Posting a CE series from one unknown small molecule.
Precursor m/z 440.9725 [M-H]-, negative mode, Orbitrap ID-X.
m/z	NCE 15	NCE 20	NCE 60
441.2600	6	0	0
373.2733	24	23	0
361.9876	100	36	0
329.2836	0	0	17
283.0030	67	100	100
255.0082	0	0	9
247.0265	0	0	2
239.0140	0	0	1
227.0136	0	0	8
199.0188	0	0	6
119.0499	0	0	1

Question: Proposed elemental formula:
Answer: C17H12Cl2N2O6S
Question: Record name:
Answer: Lirimilast
Question: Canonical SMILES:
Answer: CS(=O)(=O)Oc1ccc2c(NC(N)=O)c(C(=O)c3ccc(Cl)cc3Cl)oc2c1
